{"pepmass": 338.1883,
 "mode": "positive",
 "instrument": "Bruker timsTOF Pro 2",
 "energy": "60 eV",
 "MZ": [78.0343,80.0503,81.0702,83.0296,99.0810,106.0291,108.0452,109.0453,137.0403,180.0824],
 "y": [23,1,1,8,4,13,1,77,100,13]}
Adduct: [M+H]+
Neutral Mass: 337.1802
Precursor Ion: C17H25FN3O3+
Fragments: 180.0824 C10H11FNO+, 137.0403 C8H6FO+, 109.0453 C7H6F+, 106.0291 C6H4NO+, 99.0810 C6H11O+, 78.0343 C5H4N+
Diagnostic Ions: 109.0453 = fluorobenzyl
Formula: C17H24FN3O3
Rdbe: 7
Groups: amide, urea, benzene ring, aryl fluoride
Smiles: Cc1ccc(C(=O)NCCNC(=O)NC(C)C2CCCO2)cc1F
